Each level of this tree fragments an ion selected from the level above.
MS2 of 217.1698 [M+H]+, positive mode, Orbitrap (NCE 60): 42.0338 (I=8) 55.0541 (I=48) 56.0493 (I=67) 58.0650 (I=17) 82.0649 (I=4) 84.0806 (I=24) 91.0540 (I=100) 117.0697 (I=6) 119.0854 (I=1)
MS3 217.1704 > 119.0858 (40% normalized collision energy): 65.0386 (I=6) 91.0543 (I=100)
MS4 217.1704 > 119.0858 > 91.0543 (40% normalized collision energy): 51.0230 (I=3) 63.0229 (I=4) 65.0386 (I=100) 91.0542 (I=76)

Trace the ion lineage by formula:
C14H21N2+ -(C5H10N2)-> C9H11+ -(C2H4)-> C7H7+
- What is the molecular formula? C14H20N2
- Compound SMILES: c1ccc(C2CC2NC2CCNCC2)cc1
- Name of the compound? GSK-LSD1
